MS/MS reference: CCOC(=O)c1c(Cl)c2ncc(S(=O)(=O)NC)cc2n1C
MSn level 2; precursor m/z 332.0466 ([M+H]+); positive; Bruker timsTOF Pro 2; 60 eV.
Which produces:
strong (above 30% of base peak):
165.022, 210.019
medium (5-30%):
129.045 [C8H5N2+], 131.061 [C8H7N2+], 166.029, 191.001 [C9H4ClN2O+], 192.008, 209.012 [C9H6ClN2O2+]
Collision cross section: 172.5
